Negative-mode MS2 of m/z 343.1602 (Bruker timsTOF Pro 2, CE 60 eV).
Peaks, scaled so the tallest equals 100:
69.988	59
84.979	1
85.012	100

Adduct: [M-H]-
Formula: C18H24N4OS
Groups: amide; tertiary amine; benzene ring; piperidine
Smiles: CCc1nnsc1C(=O)NC1CCN(Cc2cccc(C)c2)CC1
